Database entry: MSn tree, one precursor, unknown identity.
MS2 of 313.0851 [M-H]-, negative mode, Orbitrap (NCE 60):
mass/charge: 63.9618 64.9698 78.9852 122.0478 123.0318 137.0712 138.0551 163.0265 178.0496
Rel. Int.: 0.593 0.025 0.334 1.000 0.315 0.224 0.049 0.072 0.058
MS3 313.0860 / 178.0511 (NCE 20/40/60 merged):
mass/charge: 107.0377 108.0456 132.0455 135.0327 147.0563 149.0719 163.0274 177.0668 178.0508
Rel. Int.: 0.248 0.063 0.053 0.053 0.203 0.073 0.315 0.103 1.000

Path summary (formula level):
C13H17N2O5S-, minus C4H9NO2S gives C9H8NO3-
Q: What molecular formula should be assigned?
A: C13H18N2O5S
Q: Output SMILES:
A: O=S1(=O)CCC(NC(=O)Cn2cc(OC)c(=O)cc2C)C1
